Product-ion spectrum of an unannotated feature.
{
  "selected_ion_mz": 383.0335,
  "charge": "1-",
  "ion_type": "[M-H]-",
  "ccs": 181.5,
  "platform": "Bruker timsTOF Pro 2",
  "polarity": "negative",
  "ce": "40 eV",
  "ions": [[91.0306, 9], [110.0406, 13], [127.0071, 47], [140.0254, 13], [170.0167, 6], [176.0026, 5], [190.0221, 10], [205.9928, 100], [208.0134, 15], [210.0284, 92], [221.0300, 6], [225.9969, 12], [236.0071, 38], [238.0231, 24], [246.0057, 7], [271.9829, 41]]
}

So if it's [M-H]-, the molecule itself is 383.0335 + 1.0073 = 384.0408 Da.
Elemental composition C16H9ClF4N4O (+1.8 ppm, RDBE 12), picked from 226 formulas within 10 ppm.
Diagnostic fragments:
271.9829 C10H2ClF3N3O-, loss of C6H6FN
238.0231 C10H3F3N3O-, loss of C6H5ClFN
236.0071 C10HF3N3O-, loss of C6H7ClFN
225.9969 C9H3ClF2N3-, loss of C7H5F2NO
210.0284 C9H3F3N3-, loss of C7H5ClFNO
205.9928 C9H2ClFN3-, loss of C7H6F3NO
190.0221 C9H2F2N3-, loss of C7H6ClF2NO
140.0254 C8H2N3-, loss of C8H6ClF4NO
110.0406 C6H5FN-, loss of C10H3ClF3N3O
Fragment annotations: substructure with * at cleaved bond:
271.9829 *C(=O)c1cnn(-c2ncccc2Cl)c1C(F)(F)F
238.0231 *C(=O)c1cnn(-c2ncccc2*)c1C(F)(F)F
236.0071 *C(=O)c1cnn(-c2ncccc2*)c1C(F)(F)F
210.0284 *c1cccnc1-n1ncc(*)c1C(F)(F)F
Verdict: O=C(Nc1cccc(F)c1)c1cnn(-c2ncccc2Cl)c1C(F)(F)F (formula C16H9ClF4N4O).
